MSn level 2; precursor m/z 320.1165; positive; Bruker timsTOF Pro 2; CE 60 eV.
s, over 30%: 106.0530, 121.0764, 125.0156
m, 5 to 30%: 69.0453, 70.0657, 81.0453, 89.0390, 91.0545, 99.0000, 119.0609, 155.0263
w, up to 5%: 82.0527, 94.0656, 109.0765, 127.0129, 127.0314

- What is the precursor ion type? [M+H]+
- Which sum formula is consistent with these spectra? C16H18ClN3O2
- Notable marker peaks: 125.0156 = chlorobenzyl, 91.0545 = benzyl/tropylium, 70.0657 = pyrrolinium (proline/pyrrolidine immonium)
- Write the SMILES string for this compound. C(C(=O)N1CCCC1c1ncc[nH]1)c1c(Cl)cccc1OC
